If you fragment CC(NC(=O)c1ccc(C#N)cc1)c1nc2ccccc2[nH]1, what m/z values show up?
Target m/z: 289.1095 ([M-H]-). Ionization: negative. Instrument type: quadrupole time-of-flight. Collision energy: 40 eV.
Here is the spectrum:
102.0354 (122), 117.0454 (183), 143.0615 (999), 145.0412 (199)
